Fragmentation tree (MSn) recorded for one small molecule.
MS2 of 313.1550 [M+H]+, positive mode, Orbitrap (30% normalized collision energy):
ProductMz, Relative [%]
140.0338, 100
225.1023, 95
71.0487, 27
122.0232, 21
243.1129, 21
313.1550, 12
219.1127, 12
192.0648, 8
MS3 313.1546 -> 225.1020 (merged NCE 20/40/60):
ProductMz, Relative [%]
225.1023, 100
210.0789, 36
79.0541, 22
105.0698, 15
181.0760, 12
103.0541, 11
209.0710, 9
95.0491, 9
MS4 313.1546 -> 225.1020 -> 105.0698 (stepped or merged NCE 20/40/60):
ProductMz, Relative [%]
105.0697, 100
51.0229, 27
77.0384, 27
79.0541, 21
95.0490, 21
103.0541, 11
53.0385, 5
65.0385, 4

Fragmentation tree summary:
C18H21N2O3+ -(C4H8O2)-> C14H13N2O+ -(C6H4N2O)-> C8H9+
Question: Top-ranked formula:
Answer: C18H20N2O3
Question: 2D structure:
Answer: Cc1ccc(NC(=O)c2cccnc2OC2CCOC2)cc1C
Question: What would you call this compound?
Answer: N-(3,4-dimethylphenyl)-2-(oxolan-3-yloxy)pyridine-3-carboxamide
